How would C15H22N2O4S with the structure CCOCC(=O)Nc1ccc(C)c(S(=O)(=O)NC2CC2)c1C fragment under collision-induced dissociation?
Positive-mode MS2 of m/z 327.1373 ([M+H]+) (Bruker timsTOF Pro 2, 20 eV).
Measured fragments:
- Major (above 30% of base peak): 160.0766 [C10H10NO+]
- Moderate (5-30%): 132.0818 [C9H10N+], 206.1183 [C12H16NO2+], 254.0857 [C12H16NO3S+]
- Minor (below 5%): 224.1287, 327.1386 [C15H23N2O4S+]
